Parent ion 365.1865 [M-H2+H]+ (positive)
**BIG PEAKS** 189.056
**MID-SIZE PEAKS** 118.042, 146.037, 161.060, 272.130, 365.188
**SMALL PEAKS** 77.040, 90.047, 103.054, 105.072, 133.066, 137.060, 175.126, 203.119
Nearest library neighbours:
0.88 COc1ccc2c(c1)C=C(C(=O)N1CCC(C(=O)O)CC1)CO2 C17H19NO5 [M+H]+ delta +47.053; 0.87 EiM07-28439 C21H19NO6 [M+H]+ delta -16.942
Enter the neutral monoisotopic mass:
366.1943
Which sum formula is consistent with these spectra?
C22H26N2O3
Identify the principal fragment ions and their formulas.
272.130 C16H18NO3+; 189.056 C11H9O3+; 161.060 C10H9O2+; 146.037 C9H6O2+; 133.066 C9H9O+; 118.042 C8H6O+; 90.047 C7H6+
Molecule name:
1-(6-methoxy-3,4-dihydro-2H-1-benzopyran-3-carbonyl)-N-phenylpiperidin-3-amine
Putative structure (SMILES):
COc1ccc2c(c1)CC(C(=O)N1CCCC(Nc3ccccc3)C1)CO2
Which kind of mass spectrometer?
Bruker timsTOF Pro 2
CE:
20/40/60 eV combined
CCS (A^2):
193.8
